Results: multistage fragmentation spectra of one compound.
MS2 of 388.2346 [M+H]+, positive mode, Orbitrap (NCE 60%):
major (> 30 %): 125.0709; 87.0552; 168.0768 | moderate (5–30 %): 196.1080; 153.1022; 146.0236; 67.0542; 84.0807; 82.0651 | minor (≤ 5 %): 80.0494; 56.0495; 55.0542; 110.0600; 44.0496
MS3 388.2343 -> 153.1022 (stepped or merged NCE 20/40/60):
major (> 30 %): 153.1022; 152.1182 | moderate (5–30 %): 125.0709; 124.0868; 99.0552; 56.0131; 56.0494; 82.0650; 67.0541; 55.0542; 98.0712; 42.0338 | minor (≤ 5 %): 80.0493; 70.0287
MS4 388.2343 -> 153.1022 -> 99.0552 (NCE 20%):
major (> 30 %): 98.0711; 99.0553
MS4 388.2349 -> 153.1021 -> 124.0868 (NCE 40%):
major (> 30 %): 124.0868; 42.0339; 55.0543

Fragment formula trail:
C20H30N5O3+ -(C12H17N3O2)-> C8H13N2O+ -(C4H6)-> C4H7N2O+
Formula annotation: C20H29N5O3. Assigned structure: CC(C)(C)NC(=O)c1cccc(NC(=O)N2CCC(N3CCNC3=O)CC2)c1.
